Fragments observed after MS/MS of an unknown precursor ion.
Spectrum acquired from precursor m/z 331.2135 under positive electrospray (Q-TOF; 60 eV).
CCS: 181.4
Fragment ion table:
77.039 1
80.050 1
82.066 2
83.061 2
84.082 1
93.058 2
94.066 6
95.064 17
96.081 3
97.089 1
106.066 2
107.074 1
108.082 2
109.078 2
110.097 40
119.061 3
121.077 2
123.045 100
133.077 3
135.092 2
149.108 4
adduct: [M+H]+
precursor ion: C18H27N4O2+
formula: C18H26N4O2
rdbe: 8
smiles: Cc1coc(C)c1C(=O)NCC1CCCN(C)C1c1ccnn1C
